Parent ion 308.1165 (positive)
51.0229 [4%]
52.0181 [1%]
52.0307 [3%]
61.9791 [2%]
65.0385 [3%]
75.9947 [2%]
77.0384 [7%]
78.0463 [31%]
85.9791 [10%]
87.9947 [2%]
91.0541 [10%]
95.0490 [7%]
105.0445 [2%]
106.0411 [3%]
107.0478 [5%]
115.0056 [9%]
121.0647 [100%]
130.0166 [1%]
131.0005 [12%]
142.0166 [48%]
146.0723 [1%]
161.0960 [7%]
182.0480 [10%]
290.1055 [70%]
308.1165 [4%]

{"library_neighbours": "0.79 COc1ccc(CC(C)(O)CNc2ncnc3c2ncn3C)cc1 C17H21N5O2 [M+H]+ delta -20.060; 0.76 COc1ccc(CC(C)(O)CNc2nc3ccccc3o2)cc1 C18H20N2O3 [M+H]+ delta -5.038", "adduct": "[M+H]+", "neutral_mass": "307.1088", "formula": "C15H18ClN3O2", "fragments": "290.1055 C15H17ClN3O+; 182.0480 C8H9ClN3+; 142.0166 C5H5ClN3+; 121.0647 C8H9O+; 115.0056 C4H4ClN2+; 91.0541 C7H7+; 78.0463 C6H6+; 77.0384 C6H5+", "neutral_losses": "H2O (water) to 290.1055", "smiles": "C(c1ccc(OC)cc1)C(C)(O)CNc1ncc(Cl)cn1", "instrument": "Orbitrap ID-X, MSn scans merged into one pseudo-MS2", "collision_energy": "merged NCE 15/20/40/60"}
